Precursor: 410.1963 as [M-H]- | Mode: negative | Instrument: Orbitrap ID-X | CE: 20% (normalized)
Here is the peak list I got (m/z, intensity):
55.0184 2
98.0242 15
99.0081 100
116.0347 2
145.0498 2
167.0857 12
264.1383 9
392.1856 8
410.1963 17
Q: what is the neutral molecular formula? C24H29NO5
Major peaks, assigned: 167.0857 C13H11-, 99.0081 C4H3O3-, 98.0242 C4H4NO2-
Which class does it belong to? Benzenoids > Benzene and substituted derivatives > Biphenyls and derivatives
Name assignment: Sacubitril
Structure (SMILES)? CCOC(=O)C(C)CC(Cc1ccc(-c2ccccc2)cc1)NC(=O)CCC(=O)O
